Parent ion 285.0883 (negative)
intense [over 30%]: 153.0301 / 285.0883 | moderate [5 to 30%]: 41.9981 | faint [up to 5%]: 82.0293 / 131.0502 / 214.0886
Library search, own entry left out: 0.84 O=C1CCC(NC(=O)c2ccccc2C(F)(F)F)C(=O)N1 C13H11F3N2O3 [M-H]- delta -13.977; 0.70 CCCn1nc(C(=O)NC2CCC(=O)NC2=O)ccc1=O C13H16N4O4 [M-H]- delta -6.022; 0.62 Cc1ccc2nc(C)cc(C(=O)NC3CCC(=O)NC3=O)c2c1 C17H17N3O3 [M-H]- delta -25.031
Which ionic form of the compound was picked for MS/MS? [M-H]-
Neutral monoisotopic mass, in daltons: 286.0954
Formula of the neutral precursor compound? C15H14N2O4
Fragment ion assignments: 153.0301 C6H5N2O3-; 131.0502 C9H7O-; 82.0293 C4H4NO-; 41.9981 CNO-
Anything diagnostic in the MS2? 41.9981 = cyanate
Top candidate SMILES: Cc1ccc2oc(C(=O)NC3CCC(=O)NC3=O)cc2c1
MS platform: Orbitrap ID-X
Which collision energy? NCE 20%
